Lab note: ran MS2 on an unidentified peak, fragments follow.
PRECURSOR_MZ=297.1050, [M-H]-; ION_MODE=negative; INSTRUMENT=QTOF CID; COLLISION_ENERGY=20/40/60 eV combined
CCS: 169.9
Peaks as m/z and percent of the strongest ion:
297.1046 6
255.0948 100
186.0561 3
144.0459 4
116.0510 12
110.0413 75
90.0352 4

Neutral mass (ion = [M-H]-): 297.1050 + 1.0073 = 298.1123 Da.
Filtering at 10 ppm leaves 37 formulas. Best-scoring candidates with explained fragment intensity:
C17H15FN2O2 +1.7 ppm, 100%
C14H16F2N2O3 -2.1 ppm, 100%
C7H13F3N8O2 +3.1 ppm, 100%
C12H16ClFN6 +4.6 ppm, 100%
Fragment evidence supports C17H15FN2O2 and C14H16F2N2O3 equally; accepted formula C17H15FN2O2 at +1.7 ppm with RDBE 11.
The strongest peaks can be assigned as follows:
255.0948 C15H12FN2O-, loss of ketene (C2H2O)
186.0561 C11H8NO2-, loss of C6H6FN
144.0459 C9H6NO-, loss of C8H8FNO
116.0510 C8H6N-, loss of C9H8FNO2
110.0413 C6H5FN-, loss of C11H9NO2
90.0352 C6H4N-, loss of C11H10FNO2
Assigned: (2R)-1-acetyl-N-(4-fluorophenyl)-2,3-dihydro-1H-indole-2-carboxamide / C17H15FN2O2 / CC(=O)N1c2ccccc2CC1C(=O)Nc1ccc(F)cc1
